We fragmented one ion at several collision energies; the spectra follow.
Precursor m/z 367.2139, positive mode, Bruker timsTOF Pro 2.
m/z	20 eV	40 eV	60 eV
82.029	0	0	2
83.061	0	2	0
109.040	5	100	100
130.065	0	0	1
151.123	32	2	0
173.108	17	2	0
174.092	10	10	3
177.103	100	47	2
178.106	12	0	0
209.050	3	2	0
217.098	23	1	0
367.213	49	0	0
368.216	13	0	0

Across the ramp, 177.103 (C10H13N2O+) is the base peak at the low end and 109.040 (C5H5N2O+) at the high end.
Precursor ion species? [M+H]+. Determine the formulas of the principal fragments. 217.098 C12H13N2O2+, 177.103 C10H13N2O+, 174.092 C11H12NO+, 173.108 C11H13N2+, 151.123 C9H15N2+, 109.040 C5H5N2O+. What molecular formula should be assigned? C21H26N4O2. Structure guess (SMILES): Cc1c(C(=O)NCCN2CCc3ccccc3C2=O)cnn1C1CCCC1.
